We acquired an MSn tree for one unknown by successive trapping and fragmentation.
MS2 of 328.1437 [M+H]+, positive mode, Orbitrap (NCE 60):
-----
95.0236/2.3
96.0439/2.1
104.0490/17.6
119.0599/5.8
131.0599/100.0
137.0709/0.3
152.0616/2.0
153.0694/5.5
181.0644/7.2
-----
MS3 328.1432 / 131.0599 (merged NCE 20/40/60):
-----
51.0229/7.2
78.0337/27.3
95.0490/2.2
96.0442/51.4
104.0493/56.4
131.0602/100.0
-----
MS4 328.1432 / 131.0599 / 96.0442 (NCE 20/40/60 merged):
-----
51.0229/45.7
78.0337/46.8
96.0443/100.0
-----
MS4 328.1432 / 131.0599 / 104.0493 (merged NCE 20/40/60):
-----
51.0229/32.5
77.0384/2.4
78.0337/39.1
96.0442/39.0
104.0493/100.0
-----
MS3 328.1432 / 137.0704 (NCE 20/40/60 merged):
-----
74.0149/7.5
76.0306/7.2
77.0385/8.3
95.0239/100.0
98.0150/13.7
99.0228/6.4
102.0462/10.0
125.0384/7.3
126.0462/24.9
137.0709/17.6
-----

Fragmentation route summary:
C21H18N3O+, minus C13H11NO gives C8H7N2+, minus CHN gives C7H6N+
{"formula": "C21H17N3O", "smiles": "O=C(NCc1cnn2ccccc12)c1ccc(-c2ccccc2)cc1"}
